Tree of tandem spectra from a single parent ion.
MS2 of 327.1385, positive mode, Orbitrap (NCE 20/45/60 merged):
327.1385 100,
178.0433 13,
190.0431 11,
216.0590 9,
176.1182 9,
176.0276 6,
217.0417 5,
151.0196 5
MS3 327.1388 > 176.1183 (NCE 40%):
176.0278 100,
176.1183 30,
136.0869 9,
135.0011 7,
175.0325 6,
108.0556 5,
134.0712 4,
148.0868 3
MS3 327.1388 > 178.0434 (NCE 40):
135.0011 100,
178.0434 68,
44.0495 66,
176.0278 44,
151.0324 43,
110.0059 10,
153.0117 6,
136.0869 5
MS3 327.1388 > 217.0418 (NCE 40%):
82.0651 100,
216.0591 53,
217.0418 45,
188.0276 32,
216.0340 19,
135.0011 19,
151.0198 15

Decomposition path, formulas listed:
C16H19N6S+ -(C6H5N3S)-> C10H14N3+
C16H19N6S+ -(C8H11N3)-> C8H8N3S+
Q: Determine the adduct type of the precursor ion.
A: [M+H]+
Q: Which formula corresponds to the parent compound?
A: C16H18N6S
Q: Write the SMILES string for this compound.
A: c1cc2c(N3CCC(c4nncn4C4CC4)CC3)ncnc2s1
